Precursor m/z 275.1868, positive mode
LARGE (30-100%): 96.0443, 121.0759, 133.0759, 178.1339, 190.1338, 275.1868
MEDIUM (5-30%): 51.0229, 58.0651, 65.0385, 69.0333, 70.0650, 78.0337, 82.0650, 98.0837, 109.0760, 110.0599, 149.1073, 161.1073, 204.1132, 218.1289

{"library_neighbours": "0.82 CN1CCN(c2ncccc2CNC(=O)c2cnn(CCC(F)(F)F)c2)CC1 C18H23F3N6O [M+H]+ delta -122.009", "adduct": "[M+H]+", "neutral_mass": "274.1794", "formula": "C15H22N4O", "precursor_ion": "C15H23N4O+", "fragments": "190.1338 C11H16N3+; 133.0759 C8H9N2+; 121.0759 C7H9N2+", "groups": "amide, tertiary amine, pyridine, piperazine", "smiles": "CN1CCN(c2ncccc2CNC(=O)C2CC2)CC1", "instrument": "Orbitrap ID-X, MSn scans merged into one pseudo-MS2", "collision_energy": "merged NCE 20/30/40/60"}
